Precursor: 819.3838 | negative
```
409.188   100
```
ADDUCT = [2M-H]-
NEUTRAL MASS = 410.1954
FORMULA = C22H26N4O4
RDBE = 12
INSTRUMENT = Bruker timsTOF Pro 2
COLLISION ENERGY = 40 eV
CCS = 280.9
